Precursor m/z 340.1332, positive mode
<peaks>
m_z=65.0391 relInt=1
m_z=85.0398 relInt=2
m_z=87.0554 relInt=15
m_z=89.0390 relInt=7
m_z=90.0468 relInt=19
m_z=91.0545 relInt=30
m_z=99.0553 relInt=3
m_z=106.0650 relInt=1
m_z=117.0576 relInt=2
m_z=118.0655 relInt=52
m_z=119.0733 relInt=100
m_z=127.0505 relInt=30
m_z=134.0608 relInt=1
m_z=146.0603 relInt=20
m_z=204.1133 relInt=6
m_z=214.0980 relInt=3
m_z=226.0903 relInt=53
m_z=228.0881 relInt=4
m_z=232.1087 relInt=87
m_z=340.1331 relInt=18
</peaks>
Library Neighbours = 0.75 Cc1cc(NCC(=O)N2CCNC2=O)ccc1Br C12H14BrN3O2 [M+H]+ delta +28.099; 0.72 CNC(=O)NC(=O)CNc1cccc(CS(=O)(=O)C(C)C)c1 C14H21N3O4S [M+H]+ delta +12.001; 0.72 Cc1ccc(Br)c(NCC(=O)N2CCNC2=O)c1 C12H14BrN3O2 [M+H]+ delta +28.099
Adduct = [M+H]+
Formula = C15H21N3O4S
Fragments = 232.1087 C12H14N3O2+; 226.0903 C11H16NO2S+; 146.0603 C9H8NO+; 127.0505 C5H7N2O2+; 119.0733 C8H9N+; 118.0655 C8H8N+; 91.0545 C7H7+; 90.0468 C7H6+
Diagnostic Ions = 91.0545 = benzyl/tropylium
Smiles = c1(NCC(=O)N2CCNC2=O)cccc(CS(=O)(=O)C(C)C)c1
Instrument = Bruker timsTOF Pro 2
Collision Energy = 20/40/60 eV combined
Ccs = 171.6
